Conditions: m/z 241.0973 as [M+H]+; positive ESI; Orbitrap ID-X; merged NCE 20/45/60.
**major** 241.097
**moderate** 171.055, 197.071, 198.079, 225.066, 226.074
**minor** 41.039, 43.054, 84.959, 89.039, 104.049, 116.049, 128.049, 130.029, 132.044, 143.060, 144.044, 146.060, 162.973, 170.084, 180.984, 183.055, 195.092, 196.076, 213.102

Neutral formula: C14H12N2O2
Structure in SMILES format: CC(C)c1nc2c([nH]1)C(=O)C(=O)c1ccccc1-2
